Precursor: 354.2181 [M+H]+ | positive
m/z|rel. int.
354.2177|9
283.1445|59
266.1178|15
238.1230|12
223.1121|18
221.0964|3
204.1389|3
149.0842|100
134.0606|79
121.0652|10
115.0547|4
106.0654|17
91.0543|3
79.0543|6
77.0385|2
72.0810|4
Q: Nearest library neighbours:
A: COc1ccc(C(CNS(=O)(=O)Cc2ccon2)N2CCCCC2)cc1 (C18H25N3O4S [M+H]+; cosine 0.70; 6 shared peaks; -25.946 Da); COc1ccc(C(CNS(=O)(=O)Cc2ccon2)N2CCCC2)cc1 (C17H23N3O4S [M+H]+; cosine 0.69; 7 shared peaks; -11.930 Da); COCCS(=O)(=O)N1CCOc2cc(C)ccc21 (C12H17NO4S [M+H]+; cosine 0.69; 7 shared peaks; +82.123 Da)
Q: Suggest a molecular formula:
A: C21H27N3O2
Q: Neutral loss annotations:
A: C4H9N (pyrrolidine) to 283.1445
Q: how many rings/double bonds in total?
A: 10
Q: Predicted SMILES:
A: COc1ccc(C(CNC(C(N)=O)c2ccccc2)N2CCCC2)cc1
Q: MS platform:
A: Bruker timsTOF Pro 2
Q: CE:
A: stepped 20/40/60 eV
Q: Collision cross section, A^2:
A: 188.9
